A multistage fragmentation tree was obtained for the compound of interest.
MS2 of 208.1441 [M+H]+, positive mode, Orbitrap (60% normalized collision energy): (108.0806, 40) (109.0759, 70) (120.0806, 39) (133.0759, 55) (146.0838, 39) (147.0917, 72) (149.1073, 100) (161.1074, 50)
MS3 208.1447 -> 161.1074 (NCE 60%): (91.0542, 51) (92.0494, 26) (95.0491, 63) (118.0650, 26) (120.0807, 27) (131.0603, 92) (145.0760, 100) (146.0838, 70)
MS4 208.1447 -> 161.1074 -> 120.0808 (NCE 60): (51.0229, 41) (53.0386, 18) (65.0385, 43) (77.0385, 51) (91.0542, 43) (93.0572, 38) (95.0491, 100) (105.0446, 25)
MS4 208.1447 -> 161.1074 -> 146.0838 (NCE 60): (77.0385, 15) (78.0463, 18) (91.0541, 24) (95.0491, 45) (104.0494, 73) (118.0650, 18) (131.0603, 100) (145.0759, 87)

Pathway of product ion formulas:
C11H18N3O+ -(CH5NO)-> C10H13N2+ -(C2H3N)-> C8H10N+
C11H18N3O+ -(CH5NO)-> C10H13N2+ -(CH3)-> C9H10N2+
- Predicted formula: C11H17N3O
- Annotation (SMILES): Cn1cnc2c1CCNC21CCOCC1
